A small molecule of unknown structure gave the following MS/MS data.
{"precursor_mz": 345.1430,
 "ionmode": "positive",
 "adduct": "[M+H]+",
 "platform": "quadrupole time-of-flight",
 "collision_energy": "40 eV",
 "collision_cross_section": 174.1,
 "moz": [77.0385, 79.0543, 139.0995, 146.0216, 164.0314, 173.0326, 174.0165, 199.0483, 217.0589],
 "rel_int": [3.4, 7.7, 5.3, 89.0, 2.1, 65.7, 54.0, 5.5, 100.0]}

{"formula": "C16H19F3N2O3", "smiles": "COC1CCC2OCCN(C(=O)c3ccc(C(F)(F)F)cn3)C2C1"}
